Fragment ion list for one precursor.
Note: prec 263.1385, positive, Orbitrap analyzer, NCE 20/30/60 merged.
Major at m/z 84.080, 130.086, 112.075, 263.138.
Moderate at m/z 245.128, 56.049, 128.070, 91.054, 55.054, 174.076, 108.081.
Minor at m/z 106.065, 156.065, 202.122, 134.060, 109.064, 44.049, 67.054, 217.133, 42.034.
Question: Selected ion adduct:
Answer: [M+H]+
Question: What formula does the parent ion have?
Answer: C14H19N2O3+
Question: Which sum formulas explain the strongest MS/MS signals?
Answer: 130.086 C6H12NO2+, 112.075 C6H10NO+, 84.080 C5H10N+
Question: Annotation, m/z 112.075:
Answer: C6H10NO+
Question: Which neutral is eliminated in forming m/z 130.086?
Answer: C8H7NO
Question: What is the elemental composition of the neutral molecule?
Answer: C14H18N2O3
Question: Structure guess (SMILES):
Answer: Cc1cccc(NC(=O)N2CCCC(C(=O)O)C2)c1
